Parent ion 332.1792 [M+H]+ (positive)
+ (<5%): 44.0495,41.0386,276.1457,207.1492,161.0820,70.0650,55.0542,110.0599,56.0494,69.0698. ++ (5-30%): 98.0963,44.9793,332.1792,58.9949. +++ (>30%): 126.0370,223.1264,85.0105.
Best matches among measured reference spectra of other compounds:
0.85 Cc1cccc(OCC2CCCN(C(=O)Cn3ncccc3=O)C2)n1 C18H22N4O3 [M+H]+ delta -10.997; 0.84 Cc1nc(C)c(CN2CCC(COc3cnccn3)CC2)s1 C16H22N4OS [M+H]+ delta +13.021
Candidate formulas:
C18H25N3OS (+0.3 ppm), C13H28F2NO4P (-1.4 ppm), C8H23F2N9OS (+1.5 ppm), C15H23F6N (-4.7 ppm), C9H26ClN7O4 (-4.7 ppm); 19 CHNOPSFCl formulas within 5 ppm
Formula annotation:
C18H25N3OS
Main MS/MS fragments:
223.1264 C12H19N2S+, 126.0370 C6H8NS+, 98.0963 C6H12N+
DBE:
8
2D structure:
Cc1cc(OCC2CCCN(Cc3sc(C)nc3C)C2)ccn1
Instrument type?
Orbitrap ID-X, MSn scans merged into one pseudo-MS2
Collision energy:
stepped or merged NCE 15/20/30/40/60
